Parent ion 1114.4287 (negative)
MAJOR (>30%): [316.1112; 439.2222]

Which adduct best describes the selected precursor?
[M+Cl]-
Suggest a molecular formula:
C57H70ClN7O10S
Substructure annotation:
amide; alcohol; aniline nitrogen; benzene ring; pyrrolidine; thiazole; aryl chloride
Compound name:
MZP-55
Structure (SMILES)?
CC(=O)N1c2ccc(-c3ccc(C(=O)NCCOCCOCCOCCOCC(=O)NC(C(=O)N4CC(O)CC4C(=O)NCc4ccc(-c5scnc5C)cc4)C(C)(C)C)cc3)cc2C(Nc2ccc(Cl)cc2)CC1C
MS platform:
Orbitrap ID-X
CE:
NCE 30
